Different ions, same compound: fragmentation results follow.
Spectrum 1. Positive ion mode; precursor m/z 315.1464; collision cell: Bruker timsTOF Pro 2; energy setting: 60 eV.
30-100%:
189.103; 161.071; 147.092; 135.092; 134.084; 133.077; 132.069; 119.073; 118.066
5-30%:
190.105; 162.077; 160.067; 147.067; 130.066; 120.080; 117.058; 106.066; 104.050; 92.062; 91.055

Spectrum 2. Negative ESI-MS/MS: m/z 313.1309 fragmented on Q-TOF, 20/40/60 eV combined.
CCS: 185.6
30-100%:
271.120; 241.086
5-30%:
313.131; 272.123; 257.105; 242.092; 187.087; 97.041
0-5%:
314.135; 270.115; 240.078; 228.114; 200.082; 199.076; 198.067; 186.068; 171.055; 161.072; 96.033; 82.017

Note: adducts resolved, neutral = 314.1391 from 315.1464 as [M+H]+, 314.1382 from 313.1309 as [M-H]-.
- Molecular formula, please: C16H18N4O3
- Fragment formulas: from the [M+H]+ precursor, 189.103 C11H13N2O+; 134.084 C8H10N2+; 133.077 C8H9N2+; 119.073 C8H9N+; 118.066 C8H8N+
- Compound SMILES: n1oc(C)cc1NC(=O)C(C)Nc1ccc2c(c1)NC(=O)CC2
